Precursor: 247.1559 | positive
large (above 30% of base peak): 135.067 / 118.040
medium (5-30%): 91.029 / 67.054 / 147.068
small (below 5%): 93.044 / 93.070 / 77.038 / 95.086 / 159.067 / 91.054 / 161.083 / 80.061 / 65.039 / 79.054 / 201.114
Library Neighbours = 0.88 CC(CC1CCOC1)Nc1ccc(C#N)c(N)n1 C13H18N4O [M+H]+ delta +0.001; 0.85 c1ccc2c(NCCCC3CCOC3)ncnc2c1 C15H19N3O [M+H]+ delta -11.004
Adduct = [M+H]+
Formula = C13H18N4O
Fragments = 147.068 C7H7N4+, 135.067 C6H7N4+, 118.040 C6H4N3+, 93.070 C7H9+, 93.044 C5H5N2+, 91.029 C5H3N2+, 77.038 C6H5+, 67.054 C5H7+
Smiles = N#Cc1ccc(NC(CO)CC2CCC2)nc1N
Instrument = Bruker timsTOF Pro 2
Collision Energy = 40 eV
Ccs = 161.9
